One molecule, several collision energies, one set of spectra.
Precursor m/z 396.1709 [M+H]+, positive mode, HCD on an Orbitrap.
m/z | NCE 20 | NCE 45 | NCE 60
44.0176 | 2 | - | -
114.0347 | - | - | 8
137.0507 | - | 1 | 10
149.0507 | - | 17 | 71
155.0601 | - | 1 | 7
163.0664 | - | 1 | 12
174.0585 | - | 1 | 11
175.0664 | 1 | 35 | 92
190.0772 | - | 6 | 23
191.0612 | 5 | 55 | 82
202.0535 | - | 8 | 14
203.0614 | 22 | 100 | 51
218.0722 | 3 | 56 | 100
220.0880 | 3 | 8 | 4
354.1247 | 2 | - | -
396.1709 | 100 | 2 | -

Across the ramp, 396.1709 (C22H23FN3O3+) is the base peak at the low end and 218.0722 (C11H9FN3O+) at the high end.
FORMULA	C22H22FN3O3
SMILES	CC(C)c1ccc(OCC(=O)N2CCc3nc4ccc(F)cn4c(=O)c3C2)cc1
